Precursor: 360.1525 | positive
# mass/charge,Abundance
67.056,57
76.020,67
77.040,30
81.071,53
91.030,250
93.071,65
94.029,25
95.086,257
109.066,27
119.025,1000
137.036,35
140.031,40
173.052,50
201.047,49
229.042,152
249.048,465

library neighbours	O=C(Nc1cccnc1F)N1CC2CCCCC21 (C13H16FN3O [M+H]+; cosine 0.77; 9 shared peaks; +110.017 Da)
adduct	[M+H]+
formula	C19H19F2N3O2
rdbe	11
smiles	N1(C(=O)Nc2ccnc(Oc3ccc(F)cc3F)c2)CCC2CCCC21
instrument	Bruker timsTOF Pro 2
collision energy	60 eV
ccs	186.6
